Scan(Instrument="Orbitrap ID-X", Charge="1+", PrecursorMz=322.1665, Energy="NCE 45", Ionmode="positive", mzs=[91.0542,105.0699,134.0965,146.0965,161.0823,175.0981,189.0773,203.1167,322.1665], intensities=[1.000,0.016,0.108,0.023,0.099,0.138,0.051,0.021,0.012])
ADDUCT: [M+H]+
FORMULA: C18H19N5O
SMILES: Cn1c(N2CCN(Cc3ccccc3)C(=O)C2)nc2cccnc21
